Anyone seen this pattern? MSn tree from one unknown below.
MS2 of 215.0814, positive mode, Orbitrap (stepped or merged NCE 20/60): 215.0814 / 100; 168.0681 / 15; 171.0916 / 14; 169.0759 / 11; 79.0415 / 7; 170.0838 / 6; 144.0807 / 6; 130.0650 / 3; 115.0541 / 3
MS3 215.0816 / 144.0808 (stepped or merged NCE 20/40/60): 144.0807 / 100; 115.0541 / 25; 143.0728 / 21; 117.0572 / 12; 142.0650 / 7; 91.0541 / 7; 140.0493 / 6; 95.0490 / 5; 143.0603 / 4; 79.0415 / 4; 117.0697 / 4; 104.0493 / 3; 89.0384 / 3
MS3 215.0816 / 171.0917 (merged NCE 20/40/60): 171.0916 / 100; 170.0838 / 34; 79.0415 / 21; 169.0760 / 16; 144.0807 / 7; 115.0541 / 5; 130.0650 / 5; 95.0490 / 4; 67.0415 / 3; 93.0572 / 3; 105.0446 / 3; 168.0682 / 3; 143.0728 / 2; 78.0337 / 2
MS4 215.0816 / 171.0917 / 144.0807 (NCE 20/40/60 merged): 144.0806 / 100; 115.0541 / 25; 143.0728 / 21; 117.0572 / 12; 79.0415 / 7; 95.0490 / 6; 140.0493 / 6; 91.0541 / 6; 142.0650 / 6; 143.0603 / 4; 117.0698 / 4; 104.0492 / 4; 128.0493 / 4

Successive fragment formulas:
C12H11N2O2+, minus CO2 gives C11H11N2+, minus CHN gives C10H10N+
{"adduct": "[M+H]+", "formula": "C12H10N2O2", "smiles": "O=C(O)c1cccc(Nc2ccncc2)c1"}
